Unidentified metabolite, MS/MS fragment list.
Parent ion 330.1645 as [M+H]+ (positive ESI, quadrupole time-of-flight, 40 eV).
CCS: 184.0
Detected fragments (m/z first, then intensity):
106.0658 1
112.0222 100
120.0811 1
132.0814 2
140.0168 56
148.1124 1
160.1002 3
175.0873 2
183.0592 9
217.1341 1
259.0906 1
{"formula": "C18H23N3OS", "name": "2-ethyl-1-(2-ethyl-1,3-thiazole-5-carbonyl)-4-phenylpiperazine", "smiles": "CCc1ncc(C(=O)N2CCN(c3ccccc3)CC2CC)s1"}
